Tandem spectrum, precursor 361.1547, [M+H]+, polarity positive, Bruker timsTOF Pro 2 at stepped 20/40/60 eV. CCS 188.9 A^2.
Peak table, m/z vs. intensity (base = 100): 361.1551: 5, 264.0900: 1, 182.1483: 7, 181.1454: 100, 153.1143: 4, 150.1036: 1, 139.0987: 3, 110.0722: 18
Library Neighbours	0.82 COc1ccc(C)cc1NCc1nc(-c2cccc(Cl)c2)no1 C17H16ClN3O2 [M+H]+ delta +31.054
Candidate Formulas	C9H23Cl2FN10 (+1.7 ppm), C17H21ClN6O (+2.5 ppm), C13H26ClFN2O6 (+3.0 ppm), C22H23ClF2 (+5.0 ppm); 87 CHNOPSFCl formulas within 10 ppm
Formula	C17H21ClN6O
Fragments	181.1454 C9H17N4+, 153.1143 C7H13N4+, 139.0987 C6H11N4+, 110.0722 C5H8N3+
Smiles	CCCN(Cc1n[nH]c(CC)n1)Cc1nnc(-c2ccccc2Cl)o1
